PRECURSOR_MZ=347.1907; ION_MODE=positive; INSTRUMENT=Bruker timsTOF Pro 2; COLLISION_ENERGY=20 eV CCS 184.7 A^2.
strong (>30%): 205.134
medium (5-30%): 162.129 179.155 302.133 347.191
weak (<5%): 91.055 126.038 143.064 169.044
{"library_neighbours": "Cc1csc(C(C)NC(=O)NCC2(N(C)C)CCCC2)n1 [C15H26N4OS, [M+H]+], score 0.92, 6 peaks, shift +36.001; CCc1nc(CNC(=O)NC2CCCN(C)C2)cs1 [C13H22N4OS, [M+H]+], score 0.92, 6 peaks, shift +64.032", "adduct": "[M+H]+", "neutral_mass": "346.1827", "candidate_formulas": "C18H26N4OS (+2.0 ppm), C17H28ClFN2O2 (+3.1 ppm), C17H31ClN2OS (-3.3 ppm), C22H28ClF (-8.5 ppm); 39 CHNOPSFCl formulas within 10 ppm", "formula": "C18H26N4OS", "precursor_ion": "C18H27N4OS+", "groups": "tertiary amine; urea; benzene ring; thiazole", "smiles": "Cc1nc(CNC(=O)NCC(Cc2ccccc2)N(C)C)sc1C", "name": "3-[(4,5-dimethyl-1,3-thiazol-2-yl)methyl]-1-[2-(dimethylamino)-3-phenylpropyl]urea"}
